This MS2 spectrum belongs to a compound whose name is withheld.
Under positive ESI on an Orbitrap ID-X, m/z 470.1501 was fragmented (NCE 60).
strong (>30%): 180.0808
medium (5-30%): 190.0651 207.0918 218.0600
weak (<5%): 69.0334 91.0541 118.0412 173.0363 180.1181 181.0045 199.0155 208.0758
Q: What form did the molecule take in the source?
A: [M+H]+
Q: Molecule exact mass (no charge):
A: 469.1425
Q: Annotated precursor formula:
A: C22H21F5N3O3+
Q: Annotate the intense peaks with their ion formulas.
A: 218.0600 C15H8NO+; 207.0918 C14H11N2+; 190.0651 C14H8N+; 180.0808 C13H10N+
Q: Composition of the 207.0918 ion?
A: C14H11N2+
Q: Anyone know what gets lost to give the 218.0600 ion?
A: C7H13F5N2O2
Q: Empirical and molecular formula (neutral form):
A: C22H20F5N3O3
Q: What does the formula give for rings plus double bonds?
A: 12
Q: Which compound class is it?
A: Organoheterocyclic compounds > Benzazepines > Dibenzazepines
Q: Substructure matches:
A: amide, lactam, benzene ring, trifluoromethyl
Q: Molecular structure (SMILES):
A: CC(C)(C(=O)NCC(F)(F)C(F)(F)F)C(=O)NC1C(=O)Nc2ccccc2-c2ccccc21
